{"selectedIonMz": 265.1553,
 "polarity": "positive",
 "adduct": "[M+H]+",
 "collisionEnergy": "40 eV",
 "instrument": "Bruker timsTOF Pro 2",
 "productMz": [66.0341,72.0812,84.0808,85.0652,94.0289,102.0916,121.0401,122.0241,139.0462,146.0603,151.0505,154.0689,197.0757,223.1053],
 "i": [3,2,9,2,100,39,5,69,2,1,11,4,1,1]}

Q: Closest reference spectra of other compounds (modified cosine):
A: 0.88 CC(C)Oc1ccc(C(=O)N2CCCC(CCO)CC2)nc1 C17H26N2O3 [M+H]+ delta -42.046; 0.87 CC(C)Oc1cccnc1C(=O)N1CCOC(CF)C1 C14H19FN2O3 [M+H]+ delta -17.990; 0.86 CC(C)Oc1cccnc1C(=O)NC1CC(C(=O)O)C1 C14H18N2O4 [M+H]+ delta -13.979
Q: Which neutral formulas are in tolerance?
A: C14H20N2O3 (+2.4 ppm), C12H25O4P (-3.9 ppm), C8H21N6O2P (+6.3 ppm); 12 CHNOPSFCl formulas within 10 ppm
Q: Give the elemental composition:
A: C14H20N2O3
Q: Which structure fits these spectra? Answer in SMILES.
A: CC(C)Oc1cccnc1C(=O)N1CC(C)(CO)C1
